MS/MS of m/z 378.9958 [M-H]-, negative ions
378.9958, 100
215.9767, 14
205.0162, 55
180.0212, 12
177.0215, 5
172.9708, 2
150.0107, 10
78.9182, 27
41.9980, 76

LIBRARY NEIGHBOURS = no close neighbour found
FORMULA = C15H14BrClN4O
FRAGMENTS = 215.9767 C6H7BrN3O-; 205.0162 C10H6ClN2O-; 150.0107 C8H5ClN-; 78.9182 Br-; 41.9980 CNO-
RDBE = 10
SMILES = Cc1c(Br)c(C(=O)NCc2cc3cc(Cl)ccc3[nH]2)nn1C
INSTRUMENT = Orbitrap ID-X
COLLISION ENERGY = NCE 20/30/60 merged
